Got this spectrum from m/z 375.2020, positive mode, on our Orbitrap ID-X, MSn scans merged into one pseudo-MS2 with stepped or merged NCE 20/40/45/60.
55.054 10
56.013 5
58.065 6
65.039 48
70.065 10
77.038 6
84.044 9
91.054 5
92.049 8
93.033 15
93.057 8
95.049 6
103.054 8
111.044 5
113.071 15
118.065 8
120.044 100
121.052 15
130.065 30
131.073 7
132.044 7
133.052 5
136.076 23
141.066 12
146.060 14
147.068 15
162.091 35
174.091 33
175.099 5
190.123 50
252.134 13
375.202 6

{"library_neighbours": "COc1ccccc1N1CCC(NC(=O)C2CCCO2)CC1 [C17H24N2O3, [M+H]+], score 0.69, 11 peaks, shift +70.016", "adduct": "[M+H]+", "neutral_mass": "374.1954", "formula": "C19H26N4O4", "precursor_ion": "C19H27N4O4+", "fragments": "190.123 C12H16NO+; 120.044 C7H6NO+; 65.039 C5H5+", "smiles": "COc1ccccc1N1CCC(NC(=O)CN2C(=O)NC(C)(C)C2=O)CC1"}
